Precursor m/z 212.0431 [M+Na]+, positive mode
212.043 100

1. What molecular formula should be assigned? C9H7N3O2
2. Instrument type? Orbitrap ID-X
3. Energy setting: merged NCE 20/30/60
